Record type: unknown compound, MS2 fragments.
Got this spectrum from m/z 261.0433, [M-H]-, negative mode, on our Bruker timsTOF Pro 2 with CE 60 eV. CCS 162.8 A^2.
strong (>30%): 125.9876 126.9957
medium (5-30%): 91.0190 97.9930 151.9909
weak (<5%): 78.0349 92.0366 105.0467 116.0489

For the [M-H]- case the neutral comes to 261.0433 + 1.0073 = 262.0506 Da.
Elemental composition C13H11ClN2O2 (-1.3 ppm, RDBE 9), picked from 38 formulas within 10 ppm.
Main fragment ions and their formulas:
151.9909 C7H3ClNO-, loss of C6H7NO
126.9957 C6H4ClO-, loss of C7H6N2O
125.9876 C6H3ClO-, loss of C7H7N2O
97.9930 C5H3Cl-, loss of C8H7N2O2
91.0190 C6H3O-, loss of C7H7ClN2O
78.0349 C5H4N-, loss of C8H6ClNO2
The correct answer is 3-chloro-4-hydroxy-N-[(pyridin-3-yl)methyl]benzamide, C13H11ClN2O2, SMILES O=C(NCc1cccnc1)c1ccc(O)c(Cl)c1.
